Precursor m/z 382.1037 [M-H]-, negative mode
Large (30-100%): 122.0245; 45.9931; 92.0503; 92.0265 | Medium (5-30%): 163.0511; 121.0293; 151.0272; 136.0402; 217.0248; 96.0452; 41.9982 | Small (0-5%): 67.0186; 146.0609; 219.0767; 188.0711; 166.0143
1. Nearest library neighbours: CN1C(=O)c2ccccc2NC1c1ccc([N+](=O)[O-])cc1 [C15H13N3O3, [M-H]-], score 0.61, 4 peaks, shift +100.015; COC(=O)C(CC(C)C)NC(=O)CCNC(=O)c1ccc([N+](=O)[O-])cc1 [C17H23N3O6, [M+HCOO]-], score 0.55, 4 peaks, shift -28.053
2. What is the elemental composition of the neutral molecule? C19H17N3O6
3. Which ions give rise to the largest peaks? 217.0248 C10H5N2O4-, 163.0511 C8H7N2O2-, 151.0272 C7H5NO3-, 136.0402 C7H6NO2-, 122.0245 C6H4NO2-, 121.0293 C7H5O2-, 92.0503 C6H6N-, 45.9931 NO2-
4. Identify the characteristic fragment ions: 41.9982 = cyanate
5. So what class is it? Benzene and substituted derivatives / Benzoic acids and derivatives
6. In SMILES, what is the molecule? O=C(O)c1ccccc1NC(=O)C1CCCN1C(=O)c1ccc([N+](=O)[O-])cc1
7. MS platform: Orbitrap ID-X
8. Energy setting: NCE 60
